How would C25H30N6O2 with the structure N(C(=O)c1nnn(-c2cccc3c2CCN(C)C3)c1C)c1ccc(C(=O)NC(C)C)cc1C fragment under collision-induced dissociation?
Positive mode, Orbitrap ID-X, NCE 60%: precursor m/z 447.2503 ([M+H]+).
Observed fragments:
Ion m/z: 144.0804; 184.0754; 158.0960; 156.0804; 157.0882; 186.0907; 133.0757; 143.0726
int: 100; 52; 42; 24; 24; 20; 17; 16
ion: C10H10N+; -; C11H12N+; C11H10N+; C11H11N+; -; C8H9N2+; C10H9N+
